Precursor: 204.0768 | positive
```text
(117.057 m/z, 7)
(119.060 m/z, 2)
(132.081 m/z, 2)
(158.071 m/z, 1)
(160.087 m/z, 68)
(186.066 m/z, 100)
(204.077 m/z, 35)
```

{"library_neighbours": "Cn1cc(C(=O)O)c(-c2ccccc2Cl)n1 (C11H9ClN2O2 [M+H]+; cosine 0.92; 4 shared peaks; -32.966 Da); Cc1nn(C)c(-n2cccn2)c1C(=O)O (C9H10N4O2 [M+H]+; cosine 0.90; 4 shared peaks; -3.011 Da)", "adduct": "[M+H]+", "neutral_mass": "203.0695", "formula": "C10H9N3O2", "precursor_ion": "C10H10N3O2+", "groups": "carboxylic acid, pyridine, pyrazole", "smiles": "Cc1cc(C(=O)O)nn1-c1ccccn1", "instrument": "Orbitrap ID-X", "collision_energy": "NCE 20%"}
